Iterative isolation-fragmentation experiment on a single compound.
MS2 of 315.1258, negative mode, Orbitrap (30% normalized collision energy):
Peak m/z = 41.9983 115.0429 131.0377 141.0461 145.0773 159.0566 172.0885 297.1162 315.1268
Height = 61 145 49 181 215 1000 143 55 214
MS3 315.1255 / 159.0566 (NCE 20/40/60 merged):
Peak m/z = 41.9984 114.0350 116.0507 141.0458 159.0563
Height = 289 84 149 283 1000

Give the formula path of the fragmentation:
C19H15N4O-, minus C10H8N2 gives C9H7N2O-
What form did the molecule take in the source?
[M-H]-
Chemical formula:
C19H16N4O
Suggested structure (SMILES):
Cn1cc(C=NNC(=O)c2cccc3cc[nH]c23)c2ccccc21
